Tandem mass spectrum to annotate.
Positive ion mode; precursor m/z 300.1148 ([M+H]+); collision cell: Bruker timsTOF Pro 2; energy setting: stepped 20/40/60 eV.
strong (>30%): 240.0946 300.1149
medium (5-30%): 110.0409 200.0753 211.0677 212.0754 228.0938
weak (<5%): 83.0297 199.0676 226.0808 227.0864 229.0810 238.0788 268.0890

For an [M+H]+ ion, the uncharged species has mass 300.1148 - 1.0073 = 299.1075 Da.
formula_candidates=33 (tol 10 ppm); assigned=C16H14FN3O2; error=+1.7 ppm; rdbe=11
Can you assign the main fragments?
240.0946 C14H11FN3+, loss of C2H4O2
238.0788 C14H9FN3+, loss of C2H6O2
228.0938 C13H11FN3+, loss of C3H4O2
212.0754 C13H9FN2+, loss of C3H6NO2
211.0677 C13H8FN2+, loss of C3H7NO2
Fragment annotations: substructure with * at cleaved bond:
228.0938 *Nc1ccc(-c2nc3cc(F)ccc3[nH]2)cc1
212.0754 *c1ccc(-c2nc3cc(F)ccc3[nH]2)cc1
211.0677 *c1ccc(-c2nc3cc(F)ccc3[nH]2)cc1
Match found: C16H14FN3O2 / COCC(=O)Nc1ccc(-c2nc3cc(F)ccc3[nH]2)cc1
